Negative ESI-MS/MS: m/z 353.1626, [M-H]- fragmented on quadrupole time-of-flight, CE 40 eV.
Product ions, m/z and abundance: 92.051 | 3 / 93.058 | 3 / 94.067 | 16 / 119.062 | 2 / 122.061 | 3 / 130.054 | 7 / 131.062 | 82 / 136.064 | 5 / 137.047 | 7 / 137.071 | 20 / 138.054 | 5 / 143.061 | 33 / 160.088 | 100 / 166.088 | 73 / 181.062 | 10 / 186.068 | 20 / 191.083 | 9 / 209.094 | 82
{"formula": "C19H22N4O3", "groups": "ester; amide; benzene ring; imidazole", "smiles": "CCOC(=O)c1c(C)[nH]c(C(=O)NCCc2nc3ccccc3[nH]2)c1C", "name": "ethyl 5-{[2-(1H-1,3-benzodiazol-2-yl)ethyl]carbamoyl}-2,4-dimethyl-1H-pyrrole-3-carboxylate"}
